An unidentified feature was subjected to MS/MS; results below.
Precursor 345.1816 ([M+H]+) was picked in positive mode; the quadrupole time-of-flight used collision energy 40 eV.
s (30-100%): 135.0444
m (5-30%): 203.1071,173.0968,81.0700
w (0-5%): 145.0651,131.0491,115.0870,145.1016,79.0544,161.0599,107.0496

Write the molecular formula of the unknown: C19H24N2O4
Structural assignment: O=C1NCCCC1NC(=O)C1(c2ccc3c(c2)OCO3)CCCCC1
